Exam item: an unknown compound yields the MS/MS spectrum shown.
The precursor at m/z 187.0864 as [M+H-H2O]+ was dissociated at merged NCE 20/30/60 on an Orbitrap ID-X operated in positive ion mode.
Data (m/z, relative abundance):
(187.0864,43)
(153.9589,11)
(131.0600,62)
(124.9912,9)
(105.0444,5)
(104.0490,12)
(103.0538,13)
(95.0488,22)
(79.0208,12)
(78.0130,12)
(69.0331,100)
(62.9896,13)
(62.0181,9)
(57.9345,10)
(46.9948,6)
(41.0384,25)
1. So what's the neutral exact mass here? 204.0899
2. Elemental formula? C11H12N2O2
3. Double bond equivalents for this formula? 7
4. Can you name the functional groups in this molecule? carboxylic acid; benzene ring; pyrazole
5. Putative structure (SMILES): CC(Cn1ncc2ccccc21)C(=O)O
